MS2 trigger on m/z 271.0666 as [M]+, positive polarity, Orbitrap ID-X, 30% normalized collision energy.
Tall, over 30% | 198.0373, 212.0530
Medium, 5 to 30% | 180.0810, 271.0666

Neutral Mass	271.0667
Formula	C15H13NO2S
Precursor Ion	C15H13NO2S+
Groups	carboxylic acid; aniline nitrogen; benzene ring
Smiles	O=C(O)CCN1c2ccccc2Sc2ccccc21
